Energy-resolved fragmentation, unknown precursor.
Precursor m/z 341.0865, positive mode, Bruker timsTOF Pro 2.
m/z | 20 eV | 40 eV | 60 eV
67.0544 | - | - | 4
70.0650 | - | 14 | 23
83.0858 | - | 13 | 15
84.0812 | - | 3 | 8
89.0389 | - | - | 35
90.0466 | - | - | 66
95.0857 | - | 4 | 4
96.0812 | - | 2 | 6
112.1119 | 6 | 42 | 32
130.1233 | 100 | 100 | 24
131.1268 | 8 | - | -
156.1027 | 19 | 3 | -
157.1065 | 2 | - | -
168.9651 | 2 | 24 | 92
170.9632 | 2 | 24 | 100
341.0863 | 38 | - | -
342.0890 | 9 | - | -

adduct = [M+H]+
fragments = 168.9651 C7H6Br+; 156.1027 C8H14NO2+; 130.1233 C7H16NO+; 112.1119 C7H14N+; 90.0466 C7H6+; 89.0389 C7H5+; 83.0858 C6H11+; 70.0650 C4H8N+
formula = C15H21BrN2O2
smiles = CC1(CO)CCN(C(=O)NCc2ccc(Br)cc2)CC1
